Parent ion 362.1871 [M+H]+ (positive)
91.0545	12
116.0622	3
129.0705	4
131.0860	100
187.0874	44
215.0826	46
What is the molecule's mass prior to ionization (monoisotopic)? 361.1790. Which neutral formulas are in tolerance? C16H28ClF4NO (+0.7 ppm), C22H23N3O2 (+2.2 ppm), C9H25F2N9O2S (-6.0 ppm), C12H27N9S2 (-9.0 ppm); 57 CHNOPSFCl formulas within 10 ppm. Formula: C22H23N3O2. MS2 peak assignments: 215.0826 C12H11N2O2+, 187.0874 C11H11N2O+, 131.0860 C10H11+, 129.0705 C10H9+, 91.0545 C7H7+. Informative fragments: 91.0545 = benzyl/tropylium. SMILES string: O=C(CCCc1nc2ccccc2c(=O)[nH]1)NC1CCCc2ccccc21. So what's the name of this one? 4-(4-oxo-3,4-dihydroquinazolin-2-yl)-N-(1,2,3,4-tetrahydronaphthalen-1-yl)butanamide. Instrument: Bruker timsTOF Pro 2. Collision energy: 40 eV. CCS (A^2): 194.3.
